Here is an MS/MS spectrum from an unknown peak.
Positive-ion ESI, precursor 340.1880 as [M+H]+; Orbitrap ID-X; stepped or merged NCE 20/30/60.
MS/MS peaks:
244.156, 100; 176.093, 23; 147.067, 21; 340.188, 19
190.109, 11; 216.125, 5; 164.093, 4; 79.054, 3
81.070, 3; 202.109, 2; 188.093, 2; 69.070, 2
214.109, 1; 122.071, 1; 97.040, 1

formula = C17H21N7O
smiles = Cc1nc(N2CCC(Cn3cnccc3=O)CC2)c2cnn(C)c2n1
